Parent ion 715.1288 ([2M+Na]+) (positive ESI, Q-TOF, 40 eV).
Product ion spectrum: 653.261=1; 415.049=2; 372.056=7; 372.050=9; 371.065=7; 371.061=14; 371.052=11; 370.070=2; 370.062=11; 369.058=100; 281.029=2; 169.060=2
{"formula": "C15H14ClF3N2O2", "rdbe": "8"}
